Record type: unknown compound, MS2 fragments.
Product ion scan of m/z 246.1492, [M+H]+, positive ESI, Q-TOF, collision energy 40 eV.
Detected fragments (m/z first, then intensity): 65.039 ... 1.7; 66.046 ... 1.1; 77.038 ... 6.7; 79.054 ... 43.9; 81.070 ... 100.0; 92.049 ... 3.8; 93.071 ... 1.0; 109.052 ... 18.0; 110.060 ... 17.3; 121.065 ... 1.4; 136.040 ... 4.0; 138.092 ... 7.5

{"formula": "C15H19NO2", "smiles": "CCOc1ccccc1NC(=O)C1CC=CCC1"}
